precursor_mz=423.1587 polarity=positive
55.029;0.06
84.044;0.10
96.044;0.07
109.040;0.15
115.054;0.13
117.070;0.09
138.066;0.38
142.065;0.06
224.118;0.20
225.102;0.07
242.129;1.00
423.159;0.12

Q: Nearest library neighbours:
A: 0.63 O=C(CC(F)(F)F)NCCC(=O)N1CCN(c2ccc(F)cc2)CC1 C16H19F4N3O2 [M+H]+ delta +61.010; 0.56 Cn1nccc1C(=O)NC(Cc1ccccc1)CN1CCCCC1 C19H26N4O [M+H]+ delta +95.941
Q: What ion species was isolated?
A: [M+H]+
Q: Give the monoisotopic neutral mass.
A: 422.1510
Q: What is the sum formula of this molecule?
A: C23H23ClN4O2
Q: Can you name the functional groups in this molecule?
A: amide; benzene ring; pyrimidine; aryl chloride
Q: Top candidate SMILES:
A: O(CC(=O)Nc1ccc(C)cc1Cl)c1cc(C)nc(N2CCc3ccccc3C2)n1
Q: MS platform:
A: Orbitrap ID-X, MSn scans merged into one pseudo-MS2
Q: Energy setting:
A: merged NCE 20/40/45/60
